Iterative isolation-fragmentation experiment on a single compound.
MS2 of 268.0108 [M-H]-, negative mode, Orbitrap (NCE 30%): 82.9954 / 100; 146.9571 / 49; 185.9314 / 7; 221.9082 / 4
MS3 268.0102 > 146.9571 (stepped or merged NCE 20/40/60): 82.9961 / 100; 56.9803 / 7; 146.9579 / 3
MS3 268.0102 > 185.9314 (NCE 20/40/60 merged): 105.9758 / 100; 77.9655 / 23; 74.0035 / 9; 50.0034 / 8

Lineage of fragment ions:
C11H10NO3S2- -(C7H7NO)-> C4H3O2S2-
Question: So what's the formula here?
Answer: C11H11NO3S2
Question: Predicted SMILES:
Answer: CN(c1ccc(O)cc1)S(=O)(=O)c1cccs1
